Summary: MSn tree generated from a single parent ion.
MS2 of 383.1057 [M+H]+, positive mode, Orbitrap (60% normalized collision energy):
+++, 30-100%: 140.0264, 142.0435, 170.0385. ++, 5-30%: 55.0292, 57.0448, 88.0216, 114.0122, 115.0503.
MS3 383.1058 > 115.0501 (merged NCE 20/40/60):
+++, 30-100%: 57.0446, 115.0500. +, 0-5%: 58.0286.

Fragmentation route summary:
C15H20ClN6O2S+ -(C11H13ClN4S)-> C4H7N2O2+
Neutral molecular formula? C15H19ClN6O2S
Give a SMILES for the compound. CCn1c(CNc2cccc(Cl)c2)nnc1SCC(=O)NC(=O)NC
